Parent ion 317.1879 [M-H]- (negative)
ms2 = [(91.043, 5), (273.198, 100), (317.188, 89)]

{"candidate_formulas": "C18H26N2O3 (+2.6 ppm), C8H24F2N8O3 (+3.9 ppm), C16H23FN6 (-5.2 ppm), C11H23FN8O2 (+7.5 ppm); 17 CHNOPSFCl formulas within 10 ppm", "formula": "C18H26N2O3", "fragments": "273.198 C17H25N2O-, 91.043 C6H5N-", "neutral_losses": "CO2 (carbon dioxide) to 273.198", "smiles": "O=C(O)c1ccc(CN2CCCCC(C3CCOCC3)C2)nc1", "instrument": "Bruker timsTOF Pro 2", "collision_energy": "20/40/60 eV combined", "ccs": "185.3"}
